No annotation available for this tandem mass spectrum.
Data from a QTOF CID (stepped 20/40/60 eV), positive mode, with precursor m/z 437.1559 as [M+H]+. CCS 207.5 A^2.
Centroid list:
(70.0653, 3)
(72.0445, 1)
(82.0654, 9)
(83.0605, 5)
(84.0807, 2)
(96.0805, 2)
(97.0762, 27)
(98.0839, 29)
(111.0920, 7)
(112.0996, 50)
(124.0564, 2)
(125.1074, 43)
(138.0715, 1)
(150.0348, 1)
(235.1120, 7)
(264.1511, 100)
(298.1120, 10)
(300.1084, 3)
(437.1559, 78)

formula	C21H23ClF2N4O2
smiles	c1ccc(F)cc1NC(=O)CN1CCN(C(C)C(=O)Nc2ccc(F)cc2Cl)CC1
